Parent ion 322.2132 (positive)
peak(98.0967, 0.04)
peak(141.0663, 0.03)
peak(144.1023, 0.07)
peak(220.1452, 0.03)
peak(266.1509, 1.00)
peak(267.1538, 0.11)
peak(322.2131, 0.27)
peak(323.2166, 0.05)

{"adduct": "[M+H]+", "candidate_formulas": "C17H27N3O3 (+2.1 ppm), C16H32ClNO3 (-3.6 ppm), C11H28N7O2P (+5.3 ppm); 15 CHNOPSFCl formulas within 10 ppm", "formula": "C17H27N3O3", "fragments": "266.1509 C13H20N3O3+, 220.1452 C12H18N3O+, 144.1023 C7H14NO2+, 98.0967 C6H12N+", "neutral_losses": "C4H8 (butene) to 266.1509", "rdbe": "6", "smiles": "CC1CCCC(C(=O)OC(C)(C)C)N1C(=O)Cc1ccnn1C", "instrument": "Bruker timsTOF Pro 2", "collision_energy": "20 eV", "ccs": "181.1"}
